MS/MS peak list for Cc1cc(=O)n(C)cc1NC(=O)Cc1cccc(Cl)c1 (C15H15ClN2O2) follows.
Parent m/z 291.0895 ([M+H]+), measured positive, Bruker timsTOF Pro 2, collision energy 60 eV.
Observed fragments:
mz|relative abundance
94.0653|0.27
95.0605|1.00
96.0682|0.46
110.0603|0.22
111.0681|0.16
122.0476|0.17
123.0557|0.43
124.0634|0.88
125.0159|0.35
138.0788|0.38
139.0865|0.43
165.0664|0.42
